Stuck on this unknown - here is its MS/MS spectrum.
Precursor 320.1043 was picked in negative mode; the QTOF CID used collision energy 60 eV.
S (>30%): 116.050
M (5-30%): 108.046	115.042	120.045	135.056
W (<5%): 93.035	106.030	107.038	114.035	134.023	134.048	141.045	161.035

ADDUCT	[M-H]-
FORMULA	C18H15N3O3
SMILES	CN1C(=O)COc2ccc(NC(=O)c3ccc4[nH]ccc4c3)cc21
